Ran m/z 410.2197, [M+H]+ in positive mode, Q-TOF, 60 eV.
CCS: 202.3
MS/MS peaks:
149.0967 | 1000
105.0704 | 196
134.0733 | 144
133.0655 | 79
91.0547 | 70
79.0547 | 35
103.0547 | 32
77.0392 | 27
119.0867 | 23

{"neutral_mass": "409.2114", "precursor_ion": "C22H28N5O3+", "fragments": "149.0967 C10H13O+, 134.0733 C7H8N3+, 133.0655 C9H9O+, 105.0704 C8H9+, 91.0547 C7H7+", "diagnostic_ions": "91.0547 = benzyl/tropylium; 77.0392 = phenyl", "formula": "C22H27N5O3", "rdbe": "12", "groups": "methoxy; tertiary amine; benzene ring; piperidine", "smiles": "COc1c(C)cc(CN2CCC(OC)(c3nc(-c4cnccn4)no3)CC2)cc1C"}
